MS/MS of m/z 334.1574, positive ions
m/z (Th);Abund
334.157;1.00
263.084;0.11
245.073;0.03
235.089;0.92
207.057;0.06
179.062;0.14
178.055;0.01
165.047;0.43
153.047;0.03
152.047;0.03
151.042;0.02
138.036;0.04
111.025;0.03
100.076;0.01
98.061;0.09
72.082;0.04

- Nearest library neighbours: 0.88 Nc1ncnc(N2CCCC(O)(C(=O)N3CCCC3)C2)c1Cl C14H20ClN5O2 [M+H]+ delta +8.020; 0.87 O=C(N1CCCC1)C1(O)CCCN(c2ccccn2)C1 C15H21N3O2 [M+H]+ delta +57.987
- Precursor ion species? [M+H]+
- Formula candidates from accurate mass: C10H20FN9OS (+1.7 ppm), C9H22ClF2N7O2 (+2.9 ppm), C17H20FN3O3 (+3.8 ppm), C9H24FN5O5S (+5.7 ppm), C11H25F2N3O4S (-9.8 ppm); 48 CHNOPSFCl formulas within 10 ppm
- Determine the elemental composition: C17H20FN3O3
- Neutral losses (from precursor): C4H9N (pyrrolidine) to 263.084
- Give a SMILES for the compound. O=C(N1CCCC1)C1(O)CCCN(c2nc3cc(F)ccc3o2)C1
- Which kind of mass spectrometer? Bruker timsTOF Pro 2
- Energy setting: 20/40/60 eV combined
